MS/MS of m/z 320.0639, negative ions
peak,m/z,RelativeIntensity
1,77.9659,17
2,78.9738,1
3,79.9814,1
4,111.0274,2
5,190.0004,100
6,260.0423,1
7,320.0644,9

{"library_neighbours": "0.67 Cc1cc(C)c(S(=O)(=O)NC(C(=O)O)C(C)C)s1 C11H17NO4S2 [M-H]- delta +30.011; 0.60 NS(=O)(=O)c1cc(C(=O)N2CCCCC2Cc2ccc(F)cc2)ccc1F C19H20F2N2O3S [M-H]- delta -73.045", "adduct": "[M-H]-", "neutral_mass": "321.0705", "formula": "C12H19NO5S2", "rdbe": "4", "smiles": "COCC(C)(CC(=O)O)NS(=O)(=O)c1sc(C)cc1C", "name": "3-(3,5-dimethylthiophene-2-sulfonamido)-4-methoxy-3-methylbutanoic acid", "instrument": "Bruker timsTOF Pro 2", "collision_energy": "20/40/60 eV combined", "ccs": "169.5"}
